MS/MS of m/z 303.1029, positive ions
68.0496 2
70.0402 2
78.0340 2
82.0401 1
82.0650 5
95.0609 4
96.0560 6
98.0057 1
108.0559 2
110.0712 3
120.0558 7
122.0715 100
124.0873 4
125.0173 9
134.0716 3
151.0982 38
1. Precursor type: [M+H]+
2. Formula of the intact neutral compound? C13H14N6OS
3. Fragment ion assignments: 151.0982 C7H11N4+, 125.0173 C5H5N2S+, 124.0873 C6H10N3+, 122.0715 C6H8N3+, 120.0558 C6H6N3+, 96.0560 C4H6N3+, 95.0609 C5H7N2+, 82.0650 C5H8N+
4. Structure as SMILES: c1csc(-c2noc(CNC3CCc4ncnn4C3)n2)c1
5. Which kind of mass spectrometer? Bruker timsTOF Pro 2
6. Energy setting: 40 eV
7. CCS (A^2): 167.3
